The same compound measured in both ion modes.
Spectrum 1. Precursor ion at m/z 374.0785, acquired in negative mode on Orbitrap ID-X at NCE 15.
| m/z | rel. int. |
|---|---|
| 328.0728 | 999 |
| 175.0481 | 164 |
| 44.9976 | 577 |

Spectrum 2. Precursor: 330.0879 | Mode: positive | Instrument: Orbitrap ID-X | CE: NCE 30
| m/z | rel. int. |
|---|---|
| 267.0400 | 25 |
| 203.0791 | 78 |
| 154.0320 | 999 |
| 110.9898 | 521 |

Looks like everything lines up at 329.0803 from 374.0785 as [M+HCOO]-; 329.0806 from 330.0879 as [M+H]+ neutral.
formula	C14H14F3N3OS
fragments	from the [M+HCOO]- precursor, 328.0728 C14H13F3N3OS-; 175.0481 C7H6F3N2-
smiles	O=C(NCCn1nc(C(F)(F)F)cc1C1CC1)c1ccsc1
